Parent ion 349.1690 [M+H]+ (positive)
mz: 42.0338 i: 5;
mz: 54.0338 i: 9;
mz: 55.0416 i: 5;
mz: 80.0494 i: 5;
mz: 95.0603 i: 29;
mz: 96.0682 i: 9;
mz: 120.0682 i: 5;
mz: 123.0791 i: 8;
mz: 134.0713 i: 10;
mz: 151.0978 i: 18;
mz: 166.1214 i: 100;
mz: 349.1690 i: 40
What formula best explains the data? C17H24N4O2S
Which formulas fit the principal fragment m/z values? 166.1214 C8H14N4+; 151.0978 C7H11N4+; 134.0713 C7H8N3+; 123.0791 C6H9N3+; 120.0682 C7H8N2+; 42.0338 C2H4N+
2D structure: CN(C)c1nc(C)c(NS(=O)(=O)c2cc(C)c(C)cc2C)c(C)n1
MS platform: Orbitrap ID-X, MSn scans merged into one pseudo-MS2
Which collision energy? merged NCE 20/30/40/45/60
